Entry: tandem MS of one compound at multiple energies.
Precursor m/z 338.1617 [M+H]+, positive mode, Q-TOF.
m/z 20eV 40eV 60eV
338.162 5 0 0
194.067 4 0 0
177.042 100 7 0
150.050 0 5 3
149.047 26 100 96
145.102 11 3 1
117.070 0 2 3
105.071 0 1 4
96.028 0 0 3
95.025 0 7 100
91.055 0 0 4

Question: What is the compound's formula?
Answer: C18H19N5O2
Question: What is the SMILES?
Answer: n1cn2nccc2c(=O)n1CC(=O)N1CC(C)(C)C1c1ccccc1
